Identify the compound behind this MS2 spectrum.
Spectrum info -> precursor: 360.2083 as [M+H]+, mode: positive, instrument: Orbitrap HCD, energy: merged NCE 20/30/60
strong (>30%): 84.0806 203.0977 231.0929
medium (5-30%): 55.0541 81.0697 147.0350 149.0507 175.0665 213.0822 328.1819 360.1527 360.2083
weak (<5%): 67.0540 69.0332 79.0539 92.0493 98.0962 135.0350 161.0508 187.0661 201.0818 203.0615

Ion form [M+H]+; neutral M computed as 360.2083 - 1.0073 = 359.2010.
Only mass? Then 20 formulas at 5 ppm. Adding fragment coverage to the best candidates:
C11H28F2N7O2P 0.0 ppm, 88%
C20H26FN3O2 +0.3 ppm, 100%
C21H30NO2P -1.1 ppm, 94%
C10H24F3N9O2 +1.4 ppm, 86%
C22H30ClNO -1.6 ppm, 71%
Best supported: C20H26FN3O2, mass error +0.3 ppm, RDBE 9.
Observed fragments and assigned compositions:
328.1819 C19H23FN3O+, loss of methanol (CH4O)
231.0929 C13H12FN2O+, loss of C7H15NO
213.0822 C13H10FN2+, loss of C7H17NO2
203.0977 C12H12FN2+, loss of C8H15NO2
149.0507 C8H6FN2+, loss of C12H21NO2
147.0350 C8H4FN2+, loss of C12H23NO2
84.0806 C5H10N+, loss of C15H17FN2O2; tetrahydropyridinium (piperidine type)
81.0697 C6H9+, loss of C14H18FN3O2
55.0541 C4H7+, loss of C16H20FN3O2
These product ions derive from COC1CCCC1CNC(=O)C1CCN(c2ccc(C#N)cc2F)CC1, molecular formula C20H26FN3O2.
